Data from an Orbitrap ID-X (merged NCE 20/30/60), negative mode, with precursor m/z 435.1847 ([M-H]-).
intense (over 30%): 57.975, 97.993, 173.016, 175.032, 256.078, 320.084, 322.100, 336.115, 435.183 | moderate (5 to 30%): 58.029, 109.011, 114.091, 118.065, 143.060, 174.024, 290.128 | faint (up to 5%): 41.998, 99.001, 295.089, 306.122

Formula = C24H28N4O2S
Groups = amide; thioether; benzene ring; imidazole
Smiles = Cc1ccc(CNC(=O)c2ccc(-n3ccnc3SCC(=O)NC(C)(C)C)cc2)cc1
